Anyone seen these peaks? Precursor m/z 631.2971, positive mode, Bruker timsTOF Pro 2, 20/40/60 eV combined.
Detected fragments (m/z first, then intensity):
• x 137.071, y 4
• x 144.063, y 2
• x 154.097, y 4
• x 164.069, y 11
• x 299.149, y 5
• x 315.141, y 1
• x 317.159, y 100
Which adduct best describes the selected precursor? [2M+Na]+
What's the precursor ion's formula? C30H40N8NaO6+
Formula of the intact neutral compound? C15H20N4O3
How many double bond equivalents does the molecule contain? 8
Q: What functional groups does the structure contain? amide, pyrazole
Deduced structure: Cc1ocnc1C(=O)NCC1CCCOC1c1cnn(C)c1
